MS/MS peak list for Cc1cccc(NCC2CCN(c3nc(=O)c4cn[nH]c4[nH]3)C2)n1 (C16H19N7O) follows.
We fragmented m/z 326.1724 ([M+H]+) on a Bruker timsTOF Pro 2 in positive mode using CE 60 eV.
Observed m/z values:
79.029 3
82.066 2
84.081 5
92.050 47
94.066 4
109.076 4
110.035 2
121.077 50
122.036 6
132.082 3
133.076 8
135.031 100
145.077 3
147.092 5
159.092 4
164.057 10
173.107 3
175.124 4
176.057 3
190.073 5
